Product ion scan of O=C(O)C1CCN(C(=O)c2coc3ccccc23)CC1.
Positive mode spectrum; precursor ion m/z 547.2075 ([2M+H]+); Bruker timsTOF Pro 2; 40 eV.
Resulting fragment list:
s, > 30 %: 274.1082 [C15H16NO4+],145.0289 [C9H5O2+] | w, ≤ 5 %: 112.0763 [C6H10NO+],112.0523 [C6H8O2+]
Ion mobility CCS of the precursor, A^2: 223.1
